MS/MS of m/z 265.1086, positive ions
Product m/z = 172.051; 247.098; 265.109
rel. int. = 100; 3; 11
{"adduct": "[M+H]+", "formula": "C15H12N4O", "fragments": "172.051 C9H6N3O+", "groups": "amide, benzene ring, pyridine, pyrazole", "smiles": "O=C(Nc1ccccc1)c1cn[nH]c1-c1ccccn1", "instrument": "Orbitrap ID-X", "collision_energy": "NCE 20"}
